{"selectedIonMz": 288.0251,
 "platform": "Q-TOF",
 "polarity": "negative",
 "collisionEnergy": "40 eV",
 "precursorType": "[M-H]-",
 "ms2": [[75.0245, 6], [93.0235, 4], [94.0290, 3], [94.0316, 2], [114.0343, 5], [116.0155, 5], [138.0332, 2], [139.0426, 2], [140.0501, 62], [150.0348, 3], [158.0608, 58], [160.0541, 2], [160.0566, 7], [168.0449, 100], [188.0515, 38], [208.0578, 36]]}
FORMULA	C12H10ClF2NO3
SMILES	CC1(C(=O)Nc2ccc(Cl)c(C(=O)O)c2)CC1(F)F
NAME	2-chloro-5-(2,2-difluoro-1-methylcyclopropaneamido)benzoic acid
